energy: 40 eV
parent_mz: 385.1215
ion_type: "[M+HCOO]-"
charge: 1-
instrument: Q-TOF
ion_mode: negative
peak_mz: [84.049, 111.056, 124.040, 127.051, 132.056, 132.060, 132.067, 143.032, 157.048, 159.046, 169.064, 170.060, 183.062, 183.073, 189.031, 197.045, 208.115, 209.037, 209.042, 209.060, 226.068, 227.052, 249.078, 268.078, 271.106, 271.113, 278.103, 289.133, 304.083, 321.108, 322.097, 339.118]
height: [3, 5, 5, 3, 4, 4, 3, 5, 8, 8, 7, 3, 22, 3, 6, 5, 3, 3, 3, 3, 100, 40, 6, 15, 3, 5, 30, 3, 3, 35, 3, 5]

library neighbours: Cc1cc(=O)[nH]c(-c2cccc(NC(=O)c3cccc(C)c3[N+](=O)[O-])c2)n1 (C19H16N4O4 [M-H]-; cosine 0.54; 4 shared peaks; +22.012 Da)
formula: C16H18F2N2O4
neutral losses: CH2O2 (formic acid from the adduct) to 339.118
smiles: NC(=O)C1CC(O)CN1C(=O)C1CC1c1ccc(OC(F)F)cc1
